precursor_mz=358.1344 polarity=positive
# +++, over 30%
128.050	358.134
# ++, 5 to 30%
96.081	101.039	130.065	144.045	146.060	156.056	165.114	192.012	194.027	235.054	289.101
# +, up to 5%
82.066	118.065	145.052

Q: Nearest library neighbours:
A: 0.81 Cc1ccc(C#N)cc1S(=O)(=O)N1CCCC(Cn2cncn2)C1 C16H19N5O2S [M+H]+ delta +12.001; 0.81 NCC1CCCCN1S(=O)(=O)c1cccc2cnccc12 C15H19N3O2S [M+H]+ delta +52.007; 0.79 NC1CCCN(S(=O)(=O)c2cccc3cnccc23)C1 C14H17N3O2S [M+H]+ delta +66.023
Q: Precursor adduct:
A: [M+H]+
Q: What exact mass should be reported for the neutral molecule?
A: 357.1259
Q: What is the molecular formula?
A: C17H19N5O2S
Q: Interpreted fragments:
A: 289.101 C15H17N2O2S+, 235.054 C11H11N2O2S+, 194.027 C9H8NO2S+, 192.012 C9H6NO2S+, 165.114 C8H13N4+, 130.065 C9H8N+, 128.050 C9H6N+, 96.081 C6H10N+
Q: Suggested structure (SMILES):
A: O=S(=O)(c1cccc2cnccc12)N1CCCC(Cn2cncn2)C1
Q: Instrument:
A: Bruker timsTOF Pro 2
Q: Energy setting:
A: stepped 20/40/60 eV
Q: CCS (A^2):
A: 180.4
